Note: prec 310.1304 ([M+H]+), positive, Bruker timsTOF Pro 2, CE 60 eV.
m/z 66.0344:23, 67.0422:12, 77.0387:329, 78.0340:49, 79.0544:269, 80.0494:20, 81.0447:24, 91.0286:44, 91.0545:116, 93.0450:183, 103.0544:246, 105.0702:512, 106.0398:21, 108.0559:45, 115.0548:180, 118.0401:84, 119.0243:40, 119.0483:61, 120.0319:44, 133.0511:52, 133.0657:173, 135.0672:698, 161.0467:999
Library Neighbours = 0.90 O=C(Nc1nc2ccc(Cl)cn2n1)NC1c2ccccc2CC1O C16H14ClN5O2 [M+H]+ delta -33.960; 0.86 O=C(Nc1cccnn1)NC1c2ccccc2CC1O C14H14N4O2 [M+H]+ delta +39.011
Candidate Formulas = C9H20F4N3O2P (+0.6 ppm), C16H15N5O2 (+1.8 ppm), C13H16FN5O3 (-1.9 ppm), C15H20ClN3O2 (-4.1 ppm), C11H13F2N9 (-9.9 ppm); 32 CHNOPSFCl formulas within 10 ppm
Formula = C16H15N5O2
Fragments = 161.0467 C7H5N4O+; 135.0672 C6H7N4+; 105.0702 C8H9+
Smiles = O=C(Nc1nc2ccccn2n1)NC1c2ccccc2CC1O
Name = 3-[(1S,2R)-2-hydroxy-2,3-dihydro-1H-inden-1-yl]-1-{[1,2,4]triazolo[1,5-a]pyridin-2-yl}urea
